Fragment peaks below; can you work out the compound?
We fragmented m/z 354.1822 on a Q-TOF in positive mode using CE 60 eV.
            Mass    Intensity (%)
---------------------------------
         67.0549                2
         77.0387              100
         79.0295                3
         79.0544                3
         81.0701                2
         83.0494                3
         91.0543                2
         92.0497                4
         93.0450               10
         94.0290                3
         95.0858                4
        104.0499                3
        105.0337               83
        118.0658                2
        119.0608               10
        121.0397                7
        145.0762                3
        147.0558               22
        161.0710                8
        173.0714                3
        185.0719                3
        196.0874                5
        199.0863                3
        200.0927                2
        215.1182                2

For [M+H]+ the neutral molecule weighs 354.1822 - 1.0073 = 353.1749.
45 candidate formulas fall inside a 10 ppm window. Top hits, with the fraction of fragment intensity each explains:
C13H23N9OS +0.8 ppm, 98%
C20H23N3O3 +2.8 ppm, 99%
C14H24N7O2P +5.7 ppm, 98%
C13H20FN9O2 +7.1 ppm, 98%
Equal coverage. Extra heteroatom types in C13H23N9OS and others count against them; C20H23N3O3 stands (+2.8 ppm, RDBE 11).
Major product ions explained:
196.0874 C12H10N3+, loss of C8H14O3
161.0710 C9H9N2O+, loss of C11H15NO2
147.0558 C8H7N2O+, loss of C12H17NO2
121.0397 C6H5N2O+, loss of C14H19NO2
119.0608 C7H7N2+, loss of C13H17NO3
105.0337 C7H5O+, loss of C13H19N3O2; benzoyl
93.0450 C5H5N2+, loss of C15H19NO3
92.0497 C6H6N+, loss of C14H18N2O3
77.0387 C6H5+, loss of C14H19N3O3; phenyl
Assign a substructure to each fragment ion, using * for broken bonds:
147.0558 *c1ccc(NC(=O)C(*)C)cn1
105.0337 *C(=O)c1ccccc1
77.0387 *c1ccccc1
Structure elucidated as CC(C(=O)Nc1ccc(NC(=O)c2ccccc2)nc1)C1CCOCC1; its formula is C20H23N3O3.
